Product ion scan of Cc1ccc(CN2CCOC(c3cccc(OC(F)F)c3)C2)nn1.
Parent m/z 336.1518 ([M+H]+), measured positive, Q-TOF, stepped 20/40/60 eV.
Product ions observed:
336.1523; 100 "C17H20F2N3O2+" / 150.1028; 33 "C8H12N3+" / 121.0748; 32 "C7H9N2+" / 242.0990; 20 "C12H14F2NO2+" / 198.0728; 12 "C10H10F2NO+" / 212.0885; 11 "C11H12F2NO+" / 108.0686; 10 "C6H8N2+" / 263.0991; 9 / 179.1048; 9 / 77.0391; 9 "C6H5+" / 95.0609; 8 "C5H7N2+" / 130.0656; 7 "C9H8N+" / 157.0465; 6 "C8H7F2O+" / 178.0978; 5 "C9H12N3O+" / 316.1460; 5 "C17H19FN3O2+" / 103.0546; 5 "C8H7+"
Ion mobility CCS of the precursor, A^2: 181.5
